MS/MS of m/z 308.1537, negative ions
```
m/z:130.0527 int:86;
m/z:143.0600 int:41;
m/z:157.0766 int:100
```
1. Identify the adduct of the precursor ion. [M+Cl]-
2. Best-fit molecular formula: C16H23N3O
3. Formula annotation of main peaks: 157.0766 C10H9N2-; 143.0600 C9H7N2-; 130.0527 C8H6N2-
4. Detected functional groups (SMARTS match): tertiary amine, benzene ring, morpholine, imidazole
5. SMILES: CC1CN(CCCc2nc3ccccc3[nH]2)CC(C)O1
6. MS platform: Bruker timsTOF Pro 2
7. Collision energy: 60 eV
8. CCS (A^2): 185.6
